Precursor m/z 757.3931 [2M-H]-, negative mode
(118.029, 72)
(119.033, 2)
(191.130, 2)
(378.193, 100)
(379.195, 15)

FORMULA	C21H25N5O2
FRAGMENTS	378.193 C21H24N5O2-, 118.029 C7H4NO-
SMILES	C1CC1c1nc(C2CCCN(C(=O)C(C)(C)Oc3ccc(C#N)cc3)C2)n[nH]1
NAME	4-({1-[3-(5-cyclopropyl-1H-1,2,4-triazol-3-yl)piperidin-1-yl]-2-methyl-1-oxopropan-2-yl}oxy)benzonitrile
INSTRUMENT	Bruker timsTOF Pro 2
COLLISION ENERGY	40 eV
CCS	277.8
